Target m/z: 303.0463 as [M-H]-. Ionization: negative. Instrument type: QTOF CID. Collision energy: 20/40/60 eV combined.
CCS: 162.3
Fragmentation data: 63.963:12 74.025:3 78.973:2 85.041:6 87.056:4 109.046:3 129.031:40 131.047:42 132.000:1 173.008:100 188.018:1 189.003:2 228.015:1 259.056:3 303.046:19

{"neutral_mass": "304.0529", "fragments": "173.008 C7H6FO2S-; 131.047 C4H7N2O3-; 129.031 C4H5N2O3-", "formula": "C11H13FN2O5S", "groups": "carboxylic acid, amide, sulfonamide, benzene ring, aryl fluoride", "smiles": "O=C(O)CNC(=O)CNS(=O)(=O)Cc1ccc(F)cc1"}
